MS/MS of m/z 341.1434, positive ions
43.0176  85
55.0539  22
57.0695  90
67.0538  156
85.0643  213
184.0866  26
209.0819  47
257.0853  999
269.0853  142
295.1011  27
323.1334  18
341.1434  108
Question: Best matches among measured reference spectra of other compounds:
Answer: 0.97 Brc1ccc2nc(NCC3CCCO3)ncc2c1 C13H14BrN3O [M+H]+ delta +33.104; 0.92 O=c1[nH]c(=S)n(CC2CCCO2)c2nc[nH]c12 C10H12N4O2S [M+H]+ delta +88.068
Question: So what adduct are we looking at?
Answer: [M+H]+
Question: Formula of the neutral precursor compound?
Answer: C18H20N4OS
Question: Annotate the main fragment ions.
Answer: 257.0853 C13H13N4S+, 85.0643 C5H9O+, 67.0538 C5H7+
Question: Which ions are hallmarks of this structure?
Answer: 57.0695 = butyl cation
Question: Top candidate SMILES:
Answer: CSc1nc(NCC2CCCO2)c(C#N)c(-c2ccc(C)cc2)n1
Question: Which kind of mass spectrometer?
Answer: Orbitrap ID-X
Question: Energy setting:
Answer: NCE 45%
